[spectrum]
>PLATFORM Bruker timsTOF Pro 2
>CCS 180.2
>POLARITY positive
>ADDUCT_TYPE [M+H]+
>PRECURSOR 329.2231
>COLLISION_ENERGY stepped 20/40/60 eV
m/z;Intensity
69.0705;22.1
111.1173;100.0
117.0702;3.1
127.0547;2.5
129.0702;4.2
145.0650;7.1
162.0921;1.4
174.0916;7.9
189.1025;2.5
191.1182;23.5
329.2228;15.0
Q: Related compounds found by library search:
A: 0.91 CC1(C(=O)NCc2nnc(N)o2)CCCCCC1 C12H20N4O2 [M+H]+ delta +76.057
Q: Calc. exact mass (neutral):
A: 328.2151
Q: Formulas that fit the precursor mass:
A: C20H28N2O2 (+2.3 ppm), C19H33ClO2 (-3.3 ppm), C14H30F2N2O4 (-4.7 ppm), C13H25FN8O (+7.0 ppm); 20 CHNOPSFCl formulas within 10 ppm
Q: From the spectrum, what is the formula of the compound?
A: C20H28N2O2
Q: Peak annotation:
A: 191.1182 C11H15N2O+, 174.0916 C11H12NO+, 145.0650 C10H9O+, 129.0702 C10H9+, 117.0702 C9H9+, 111.1173 C8H15+, 69.0705 C5H9+
Q: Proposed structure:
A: CC1(C(=O)N2CC(C(N)=O)C(c3ccccc3)C2)CCCCCC1
Q: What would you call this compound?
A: rac-(3R,4S)-1-(1-methylcycloheptanecarbonyl)-4-phenylpyrrolidine-3-carboxamide
